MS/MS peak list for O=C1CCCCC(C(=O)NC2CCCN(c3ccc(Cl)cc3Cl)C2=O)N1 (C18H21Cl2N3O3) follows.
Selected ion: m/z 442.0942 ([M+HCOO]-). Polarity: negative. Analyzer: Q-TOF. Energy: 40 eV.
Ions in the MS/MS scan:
tall | 223.108
medium | 396.091; 136.112
short | 397.090; 352.099; 332.084; 176.027
